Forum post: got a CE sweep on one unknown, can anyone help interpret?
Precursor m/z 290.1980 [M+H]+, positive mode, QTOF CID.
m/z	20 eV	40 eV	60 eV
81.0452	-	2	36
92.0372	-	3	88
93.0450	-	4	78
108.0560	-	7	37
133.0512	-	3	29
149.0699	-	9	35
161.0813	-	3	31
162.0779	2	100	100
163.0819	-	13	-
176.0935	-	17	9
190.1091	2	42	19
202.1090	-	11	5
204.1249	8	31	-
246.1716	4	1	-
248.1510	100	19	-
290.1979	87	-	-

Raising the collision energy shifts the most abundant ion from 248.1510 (C12H18N5O+) to 162.0779 (C7H8N5+).
Question: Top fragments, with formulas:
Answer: 248.1510 C12H18N5O+, 204.1249 C10H14N5+, 202.1090 C10H12N5+, 190.1091 C9H12N5+, 176.0935 C8H10N5+, 162.0779 C7H8N5+, 161.0813 C8H9N4+, 133.0512 C6H5N4+
Question: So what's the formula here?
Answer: C15H23N5O
Question: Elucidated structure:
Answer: CC1CN(c2nnc(-c3ccc[nH]3)n2C(C)C)CCCO1
